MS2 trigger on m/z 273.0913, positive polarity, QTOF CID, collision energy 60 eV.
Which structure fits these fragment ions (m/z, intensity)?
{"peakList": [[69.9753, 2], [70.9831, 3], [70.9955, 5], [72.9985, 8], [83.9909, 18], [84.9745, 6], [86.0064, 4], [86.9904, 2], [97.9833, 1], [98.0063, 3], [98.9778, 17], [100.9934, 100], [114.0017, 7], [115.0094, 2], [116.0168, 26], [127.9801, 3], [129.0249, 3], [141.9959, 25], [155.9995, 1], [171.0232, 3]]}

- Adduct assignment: [M+H]+
- Which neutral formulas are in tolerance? C11H16N2O4S (+3.5 ppm), C10H19Cl2FN2O (-6.7 ppm), C13H17ClO4 (+9.1 ppm); 37 CHNOPSFCl formulas within 10 ppm
- Elemental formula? C11H16N2O4S
- What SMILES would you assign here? CCCC(CNC(=O)c1cc(OC)ns1)C(=O)O
